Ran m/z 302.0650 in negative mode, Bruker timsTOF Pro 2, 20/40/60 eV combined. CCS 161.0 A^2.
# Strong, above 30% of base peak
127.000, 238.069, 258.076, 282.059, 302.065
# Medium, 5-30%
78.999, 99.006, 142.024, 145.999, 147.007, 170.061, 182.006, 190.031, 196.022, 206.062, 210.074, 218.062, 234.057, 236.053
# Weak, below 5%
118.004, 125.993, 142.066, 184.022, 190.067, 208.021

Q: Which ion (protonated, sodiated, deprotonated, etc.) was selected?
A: [M-H]-
Q: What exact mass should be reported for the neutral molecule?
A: 303.0718
Q: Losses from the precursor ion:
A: FH (hydrogen fluoride) to 282.059; CO2 (carbon dioxide) to 258.076
Q: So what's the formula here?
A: C13H12F3NO4
Q: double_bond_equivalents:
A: 7
Q: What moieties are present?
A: carboxylic acid; amide; phenol; benzene ring; piperidine; aryl fluoride
Q: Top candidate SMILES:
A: Fc1c(C(=O)N2CCCCC2C(=O)O)cc(F)c(F)c1O
Q: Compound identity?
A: 1-(2,4,5-trifluoro-3-hydroxybenzoyl)piperidine-2-carboxylic acid
